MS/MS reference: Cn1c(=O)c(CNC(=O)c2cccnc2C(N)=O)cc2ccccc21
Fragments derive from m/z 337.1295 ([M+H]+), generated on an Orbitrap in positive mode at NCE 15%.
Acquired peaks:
-----
149.035: 4 (C7H5N2O2+)
172.076: 100 (C11H10NO+)
189.102: 55 (C11H13N2O+)
319.119: 20 (C18H15N4O2+)
320.103: 86 (C18H14N3O3+)
337.129: 25 (C18H17N4O3+)
-----
